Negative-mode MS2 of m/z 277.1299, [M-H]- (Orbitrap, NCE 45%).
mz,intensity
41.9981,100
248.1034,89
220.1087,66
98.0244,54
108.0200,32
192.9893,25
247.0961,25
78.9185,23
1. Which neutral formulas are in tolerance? C8H19ClN8O (+0.5 ppm), C13H26O2S2 (-0.9 ppm), C12H22O7 (+2.2 ppm), C13H18N4O3 (-2.6 ppm); 7 CHNOPSFCl formulas within 5 ppm
2. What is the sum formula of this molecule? C13H18N4O3
3. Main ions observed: 248.1034 C12H14N3O3-; 220.1087 C11H14N3O2-; 41.9981 CNO-
4. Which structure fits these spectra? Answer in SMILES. O=C1CC(C(=O)Nc2cnn(CC3CCCO3)c2)CN1
